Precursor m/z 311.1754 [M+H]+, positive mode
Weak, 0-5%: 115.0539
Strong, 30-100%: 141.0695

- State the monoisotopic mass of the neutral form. 310.1681
- Possible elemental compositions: C19H22N2O2 (0.0 ppm), C11H26N4O4S (+2.1 ppm), C14H23ClN6 (+2.7 ppm), C14H25F3N2S (-3.0 ppm), C14H22F4N2O (+4.2 ppm); 13 CHNOPSFCl formulas within 5 ppm
- Which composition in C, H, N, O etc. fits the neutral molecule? C19H22N2O2
- Ion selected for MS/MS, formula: C19H23N2O2+
- Exercise: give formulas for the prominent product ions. 141.0695 C11H9+
- Enter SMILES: O=C(NC1CC1)C1CN(Cc2cccc3ccccc23)CCO1
- Instrument: Orbitrap ID-X
- Which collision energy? 60% (normalized)
